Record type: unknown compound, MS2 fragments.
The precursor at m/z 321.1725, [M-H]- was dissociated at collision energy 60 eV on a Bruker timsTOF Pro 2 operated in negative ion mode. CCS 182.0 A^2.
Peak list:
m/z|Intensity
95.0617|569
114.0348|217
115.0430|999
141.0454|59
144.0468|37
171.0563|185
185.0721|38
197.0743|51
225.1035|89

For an [M-H]- ion, the uncharged species has mass 321.1725 + 1.0073 = 322.1798 Da.
A 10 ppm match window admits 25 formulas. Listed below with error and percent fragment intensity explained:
C11H24ClFN8 +0.4 ppm, 85%
C19H22N4O +1.3 ppm, 96%
C16H23FN4O2 -2.3 ppm, 96%
C17H27N2O2P -3.8 ppm, 94%
C16H26N4OS -9.2 ppm, 94%
Equal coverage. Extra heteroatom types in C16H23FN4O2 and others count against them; C19H22N4O stands (+1.3 ppm, RDBE 11).
Explaining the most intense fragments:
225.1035 C14H13N2O-, loss of C5H8N2
171.0563 C10H7N2O-, loss of C9H14N2
115.0430 C8H5N-, loss of C11H16N3O
114.0348 C8H4N-, loss of C11H17N3O
95.0617 C5H7N2-, loss of C14H14N2O
All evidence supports C19H22N4O with the connectivity Cc1cc(C)n(C2CCCN(C(=O)c3ccc4cc[nH]c4c3)C2)n1.
